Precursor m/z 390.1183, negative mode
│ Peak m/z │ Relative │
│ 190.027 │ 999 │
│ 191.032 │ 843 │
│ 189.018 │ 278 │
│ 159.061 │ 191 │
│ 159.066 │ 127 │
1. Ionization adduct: [M-H]-
2. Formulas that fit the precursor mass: C20H22FNO4S (+0.6 ppm), C15H25F4NO2S2 (-1.8 ppm), C18H21F4NO2S (+6.8 ppm); 125 CHNOPSFCl formulas within 10 ppm
3. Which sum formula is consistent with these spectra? C20H22FNO4S
4. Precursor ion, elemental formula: C20H21FNO4S-
5. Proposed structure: OC(=O)CCN(C(=O)c1cc(-c2ccc(F)cc2)c(C)s1)C1CCOCC1
6. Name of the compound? 3-{1-[4-(4-fluorophenyl)-5-methylthiophen-2-yl]-N-(oxan-4-yl)formamido}propanoic acid
7. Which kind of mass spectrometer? Bruker timsTOF Pro 2
8. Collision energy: 60 eV
9. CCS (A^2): 205.4
